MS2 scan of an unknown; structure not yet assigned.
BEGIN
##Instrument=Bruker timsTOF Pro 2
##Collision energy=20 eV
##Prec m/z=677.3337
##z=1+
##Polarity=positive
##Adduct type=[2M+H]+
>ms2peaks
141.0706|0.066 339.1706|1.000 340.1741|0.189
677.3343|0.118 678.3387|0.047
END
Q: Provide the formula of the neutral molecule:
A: C20H22N2O3
Q: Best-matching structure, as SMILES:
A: O=C1CC(C(=O)N2CC(OCc3cccc4ccccc34)C2)CCN1
